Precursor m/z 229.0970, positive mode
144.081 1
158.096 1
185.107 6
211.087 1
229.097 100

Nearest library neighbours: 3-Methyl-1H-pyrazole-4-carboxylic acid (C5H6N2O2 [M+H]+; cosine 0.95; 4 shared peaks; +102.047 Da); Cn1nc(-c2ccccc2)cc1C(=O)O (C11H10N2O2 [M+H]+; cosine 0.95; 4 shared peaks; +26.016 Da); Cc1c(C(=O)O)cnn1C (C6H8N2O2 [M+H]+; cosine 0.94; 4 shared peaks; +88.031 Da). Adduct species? [M+H]+. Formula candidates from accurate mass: C13H12N2O2 (-0.7 ppm), C8H13ClN6 (+3.1 ppm), C8H15F3N2S (-4.7 ppm); 7 CHNOPSFCl formulas within 5 ppm. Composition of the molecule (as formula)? C13H12N2O2. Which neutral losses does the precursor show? CO2 (carbon dioxide) to 185.107. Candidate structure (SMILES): O=C(O)c1cnn(-c2ccccc2)c1C1CC1. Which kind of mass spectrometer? Orbitrap ID-X. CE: NCE 20%.
